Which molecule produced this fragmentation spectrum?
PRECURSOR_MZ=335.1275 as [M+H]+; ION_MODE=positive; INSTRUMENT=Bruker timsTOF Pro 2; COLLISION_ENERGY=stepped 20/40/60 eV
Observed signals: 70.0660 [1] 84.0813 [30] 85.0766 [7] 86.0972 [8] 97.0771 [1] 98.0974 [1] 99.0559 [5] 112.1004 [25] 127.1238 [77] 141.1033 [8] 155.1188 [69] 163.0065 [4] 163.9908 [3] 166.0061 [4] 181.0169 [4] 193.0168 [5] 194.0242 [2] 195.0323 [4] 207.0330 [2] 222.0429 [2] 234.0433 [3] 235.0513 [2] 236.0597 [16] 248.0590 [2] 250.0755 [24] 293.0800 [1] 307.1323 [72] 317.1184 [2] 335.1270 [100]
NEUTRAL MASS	334.1197
FORMULA	C16H19ClN4O2
RDBE	9
GROUPS	lactam; tertiary amine; benzene ring; piperazine; pyrimidine; aryl chloride
SMILES	CC(C)N1CCN(Cc2nc3ccc(Cl)cc3c(=O)[nH]2)CC1=O
